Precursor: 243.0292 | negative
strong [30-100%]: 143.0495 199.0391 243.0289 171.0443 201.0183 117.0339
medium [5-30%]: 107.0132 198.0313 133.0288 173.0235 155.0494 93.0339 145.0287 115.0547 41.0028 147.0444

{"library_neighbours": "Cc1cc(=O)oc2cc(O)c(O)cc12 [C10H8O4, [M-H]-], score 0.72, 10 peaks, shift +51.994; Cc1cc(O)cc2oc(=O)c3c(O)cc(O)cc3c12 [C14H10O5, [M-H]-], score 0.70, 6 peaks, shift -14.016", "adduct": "[M-H]-", "candidate_formulas": "C7H9N4O4P (+1.4 ppm), C11H10F2O2S (-2.0 ppm), C8H17ClO2S2 (+2.6 ppm), C13H8O5 (-2.9 ppm), C5H10ClFN4O4 (-4.0 ppm); 11 CHNOPSFCl formulas within 5 ppm", "formula": "C13H8O5", "groups": "phenol; benzene ring", "smiles": "O=c1c2cc(O)ccc2oc2cc(O)cc(O)c12", "name": "Gentisein", "reported_from": "Gentiana lutea, Garcinia dulcis, Securidaca inappendiculata, Polygala caudata and 10 more", "instrument": "Orbitrap ID-X", "collision_energy": "60% (normalized)"}
